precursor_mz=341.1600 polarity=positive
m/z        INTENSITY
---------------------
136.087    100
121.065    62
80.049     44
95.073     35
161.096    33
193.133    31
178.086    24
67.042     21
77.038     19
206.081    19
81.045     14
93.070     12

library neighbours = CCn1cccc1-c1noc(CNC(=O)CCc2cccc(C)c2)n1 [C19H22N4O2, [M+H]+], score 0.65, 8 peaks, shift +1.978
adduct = [M+H]+
formula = C18H20N4O3
precursor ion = C18H21N4O3+
fragments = 178.086 C10H12NO2+; 136.087 C7H10N3+; 121.065 C8H9O+; 95.073 C6H9N+; 80.049 C5H6N+
smiles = CCn1cccc1-c1noc(CNC(=O)C(C)Oc2ccccc2)n1
instrument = Orbitrap ID-X, MSn scans merged into one pseudo-MS2
collision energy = stepped or merged NCE 15/20/40/60
